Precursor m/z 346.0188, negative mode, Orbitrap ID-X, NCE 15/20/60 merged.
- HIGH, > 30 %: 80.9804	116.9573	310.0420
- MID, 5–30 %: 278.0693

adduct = [M+Cl]-
formula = C13H14ClN3O2S
rdbe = 8
smiles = O=C(Nc1cnn(CC2CCCO2)c1)c1ccc(Cl)s1
